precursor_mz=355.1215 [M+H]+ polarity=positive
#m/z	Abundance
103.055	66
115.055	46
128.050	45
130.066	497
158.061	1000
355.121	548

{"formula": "C20H19ClN2O2", "precursor_ion": "C20H20ClN2O2+", "smiles": "O=c1[nH]c2ccccc2cc1CN1CCOC(c2ccccc2Cl)C1", "instrument": "Bruker timsTOF Pro 2", "collision_energy": "20/40/60 eV combined", "ccs": "181.9"}
